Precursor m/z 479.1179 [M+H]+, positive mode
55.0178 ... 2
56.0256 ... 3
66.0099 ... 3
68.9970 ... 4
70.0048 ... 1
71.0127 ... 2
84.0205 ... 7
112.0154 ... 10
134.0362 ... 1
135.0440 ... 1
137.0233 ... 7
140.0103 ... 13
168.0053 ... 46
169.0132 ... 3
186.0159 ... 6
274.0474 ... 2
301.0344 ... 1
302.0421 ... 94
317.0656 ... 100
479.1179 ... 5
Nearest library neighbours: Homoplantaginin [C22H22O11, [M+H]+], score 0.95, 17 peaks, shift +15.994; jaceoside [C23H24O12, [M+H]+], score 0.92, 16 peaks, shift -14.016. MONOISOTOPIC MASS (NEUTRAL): 478.1111. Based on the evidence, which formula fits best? C22H22O12. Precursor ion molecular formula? C22H23O12+. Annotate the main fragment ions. 317.0656 C16H13O7+, 302.0421 C15H10O7+, 112.0154 C5H4O3+, 84.0205 C4H4O2+, 68.9970 C3HO2+. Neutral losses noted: C6H10O5 (an anhydrohexose) to 317.0656. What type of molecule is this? Flavonoids. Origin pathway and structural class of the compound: Shikimates and Phenylpropanoids / Flavonoids. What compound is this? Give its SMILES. COc1c(OC2OC(CO)C(O)C(O)C2O)cc2oc(-c3ccc(O)c(O)c3)cc(=O)c2c1O. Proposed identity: Nepitrin. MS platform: Orbitrap ID-X, MSn scans merged into one pseudo-MS2. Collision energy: merged NCE 15/20/40/60.
